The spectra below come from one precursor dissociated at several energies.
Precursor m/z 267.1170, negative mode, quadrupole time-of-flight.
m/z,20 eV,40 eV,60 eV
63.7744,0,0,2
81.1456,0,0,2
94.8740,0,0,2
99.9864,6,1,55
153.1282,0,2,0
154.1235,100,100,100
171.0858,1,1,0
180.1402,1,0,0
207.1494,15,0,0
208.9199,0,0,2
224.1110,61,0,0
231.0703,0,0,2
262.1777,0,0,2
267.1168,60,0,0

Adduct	[M-H]-
Fragments	154.1235 C9H16NO-, 99.9864 C3H2NOS-
Formula	C13H20N2O2S
Smiles	CC(C)(C)C1CC(C(=O)NCc2csc(=O)[nH]2)C1
